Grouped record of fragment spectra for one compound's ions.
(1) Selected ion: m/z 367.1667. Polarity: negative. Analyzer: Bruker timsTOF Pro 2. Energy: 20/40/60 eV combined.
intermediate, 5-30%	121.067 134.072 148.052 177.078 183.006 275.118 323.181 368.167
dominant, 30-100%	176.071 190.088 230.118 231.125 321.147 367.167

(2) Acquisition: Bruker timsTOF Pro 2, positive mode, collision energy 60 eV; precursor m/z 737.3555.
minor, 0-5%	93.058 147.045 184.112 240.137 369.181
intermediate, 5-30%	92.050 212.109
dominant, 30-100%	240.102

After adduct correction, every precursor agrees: 368.1740 from 367.1667 as [M-H]-; 368.1741 from 737.3555 as [2M+H]+.
FORMULA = C21H24N2O4
FRAGMENTS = from the [2M+H]+ precursor, 369.181 C21H25N2O4+; 240.102 C15H14NO2+; 212.109 C14H14NO+; 147.045 C9H7O2+; 92.050 C6H6N+
SMILES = Cc1cc(C(=O)N2CCCC(C(=O)O)C2)cc(C)c1OCc1cccnc1
